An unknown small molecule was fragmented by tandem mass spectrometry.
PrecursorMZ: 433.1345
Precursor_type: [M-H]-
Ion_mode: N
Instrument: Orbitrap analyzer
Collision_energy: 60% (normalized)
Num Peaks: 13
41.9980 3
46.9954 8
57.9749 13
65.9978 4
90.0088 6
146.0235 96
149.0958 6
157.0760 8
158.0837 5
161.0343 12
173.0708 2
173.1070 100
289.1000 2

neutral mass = 434.1413
precursor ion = C23H21N4O3S-
fragments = 46.9954 CH3S-; 41.9980 CNO-
formula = C23H22N4O3S
smiles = CSc1nc(Oc2cc(C)cc(C(C)C)c2)cc(-n2[nH]c(=O)c3ccccc3c2=O)n1
